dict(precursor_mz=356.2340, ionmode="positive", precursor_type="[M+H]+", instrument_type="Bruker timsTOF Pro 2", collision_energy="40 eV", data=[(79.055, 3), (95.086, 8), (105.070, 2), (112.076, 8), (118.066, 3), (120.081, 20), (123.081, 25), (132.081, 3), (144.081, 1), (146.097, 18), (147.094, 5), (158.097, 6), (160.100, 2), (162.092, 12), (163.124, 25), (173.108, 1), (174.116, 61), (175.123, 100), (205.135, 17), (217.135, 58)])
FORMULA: C21H29N3O2
SMILES: CC(=O)N1CCN(c2ccccc2CNC(=O)C2CC23CCCC3)CC1
